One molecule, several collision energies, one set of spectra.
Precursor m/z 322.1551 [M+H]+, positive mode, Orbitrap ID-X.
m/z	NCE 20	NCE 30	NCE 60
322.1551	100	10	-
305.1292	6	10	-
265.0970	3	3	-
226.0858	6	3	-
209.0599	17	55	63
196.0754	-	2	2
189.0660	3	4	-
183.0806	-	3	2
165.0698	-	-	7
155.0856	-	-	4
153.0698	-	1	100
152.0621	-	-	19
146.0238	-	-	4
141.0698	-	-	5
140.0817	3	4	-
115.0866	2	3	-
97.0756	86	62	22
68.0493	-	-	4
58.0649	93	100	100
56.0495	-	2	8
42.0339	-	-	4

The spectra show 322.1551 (C19H20N3O2+) as the strongest signal at low energy, with 153.0698 (C12H9+) taking its place at high energy.
formula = C19H19N3O2
smiles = CNC(C)Cc1noc(-c2oc3c(ccc4ccccc43)c2C)n1
